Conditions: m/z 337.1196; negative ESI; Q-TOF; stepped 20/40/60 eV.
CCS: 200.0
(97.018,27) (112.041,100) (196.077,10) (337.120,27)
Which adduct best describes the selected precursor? [M-H]-. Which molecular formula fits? C19H18N2O4. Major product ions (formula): 196.077 C13H10NO-; 112.041 C5H6NO2-; 97.018 C4H3NO2-. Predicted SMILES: COCc1cc(C(=O)NCc2ccc(-c3ccc(O)cc3)cc2)no1.
